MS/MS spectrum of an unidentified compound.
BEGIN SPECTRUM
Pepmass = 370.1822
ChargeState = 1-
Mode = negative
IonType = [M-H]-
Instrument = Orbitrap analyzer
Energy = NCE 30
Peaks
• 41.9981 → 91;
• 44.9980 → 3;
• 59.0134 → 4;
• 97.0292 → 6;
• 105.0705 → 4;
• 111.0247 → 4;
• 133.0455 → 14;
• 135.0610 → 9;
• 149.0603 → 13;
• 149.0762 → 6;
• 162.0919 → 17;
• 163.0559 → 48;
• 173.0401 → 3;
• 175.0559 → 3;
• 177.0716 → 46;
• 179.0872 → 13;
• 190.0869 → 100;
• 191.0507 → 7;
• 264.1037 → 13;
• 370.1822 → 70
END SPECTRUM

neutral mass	371.1897
fragments	190.0869 C11H12NO2-; 177.0716 C11H10FO-; 41.9981 CNO-
diagnostic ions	41.9981 = cyanate
formula	C22H26FNO3
groups	amide; alcohol; benzene ring; aryl fluoride
smiles	c1(C2(C(=O)NCC(O)c3cc(C)cc(C)c3)CCOCC2)ccc(F)cc1
